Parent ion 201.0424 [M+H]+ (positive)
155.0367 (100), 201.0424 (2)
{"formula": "C8H9ClN2O2", "fragments": "155.0367 C7H8ClN2+", "neutral_losses": "CH2O2 (formic acid (or H2O + CO)) to 155.0367", "groups": "carboxylic acid, pyridine, aryl chloride", "smiles": "CN(CC(=O)O)c1ccc(Cl)cn1", "instrument": "Orbitrap ID-X", "collision_energy": "NCE 30%"}
